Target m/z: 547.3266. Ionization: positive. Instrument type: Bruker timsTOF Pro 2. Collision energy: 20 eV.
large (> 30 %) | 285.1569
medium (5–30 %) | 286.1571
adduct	[2M+Na]+
formula	C15H22N2O2
